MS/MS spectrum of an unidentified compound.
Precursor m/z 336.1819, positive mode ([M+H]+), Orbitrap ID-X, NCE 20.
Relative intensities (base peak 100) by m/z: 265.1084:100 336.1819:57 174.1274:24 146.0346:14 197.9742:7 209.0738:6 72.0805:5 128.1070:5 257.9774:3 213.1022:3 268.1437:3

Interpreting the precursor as [M+H]+ gives M = 336.1819 - 1.0073, i.e. 335.1746 Da.
Only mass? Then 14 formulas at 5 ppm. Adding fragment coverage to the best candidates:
C19H21N5O 0.0 ppm, 90%
C11H22F5N5O +0.5 ppm, 79%
C11H23ClFN9 -0.8 ppm, 87%
The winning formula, C19H21N5O, shows a 0.0 ppm deviation and RDBE 12.
Peak-by-peak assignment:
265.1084 C15H13N4O+, loss of pyrrolidine (C4H9N)
174.1274 C12H16N+, loss of C7H6N4O
146.0346 C7H4N3O+, loss of C12H18N2
72.0805 C4H10N+, loss of C15H12N4O
Record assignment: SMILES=O=C(NC(CN1CCCC1)c1ccccc1)c1cnn2ccncc12; formula=C19H21N5O
